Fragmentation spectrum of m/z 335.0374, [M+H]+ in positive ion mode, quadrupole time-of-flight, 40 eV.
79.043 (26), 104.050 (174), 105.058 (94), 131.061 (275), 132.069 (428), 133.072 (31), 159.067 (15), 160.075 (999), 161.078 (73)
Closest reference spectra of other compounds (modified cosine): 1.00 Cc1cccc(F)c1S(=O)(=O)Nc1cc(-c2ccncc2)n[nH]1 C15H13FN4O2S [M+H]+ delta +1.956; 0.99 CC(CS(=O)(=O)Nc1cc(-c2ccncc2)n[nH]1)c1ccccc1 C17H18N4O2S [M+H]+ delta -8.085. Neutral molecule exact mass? 334.0291. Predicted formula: C14H11ClN4O2S. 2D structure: O=S(=O)(Nc1cc(-c2ccncc2)n[nH]1)c1ccccc1Cl.
